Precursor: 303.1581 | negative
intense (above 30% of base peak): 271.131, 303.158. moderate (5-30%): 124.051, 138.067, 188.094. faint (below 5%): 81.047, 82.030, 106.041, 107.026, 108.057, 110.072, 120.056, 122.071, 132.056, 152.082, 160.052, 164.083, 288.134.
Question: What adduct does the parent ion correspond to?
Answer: [M-H]-
Question: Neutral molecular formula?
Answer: C14H20N6O2
Question: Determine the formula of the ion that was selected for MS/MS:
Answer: C14H19N6O2-
Question: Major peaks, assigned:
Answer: 271.131 C13H15N6O-; 138.067 C6H8N3O-; 124.051 C5H6N3O-; 120.056 C6H6N3-; 106.041 C5H4N3-
Question: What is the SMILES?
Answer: COc1cc(C)nc(N2CC(OC)CC2c2nc(C)n[nH]2)n1
Question: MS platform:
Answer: Bruker timsTOF Pro 2
Question: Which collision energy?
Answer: stepped 20/40/60 eV
Question: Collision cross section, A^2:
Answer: 175.8
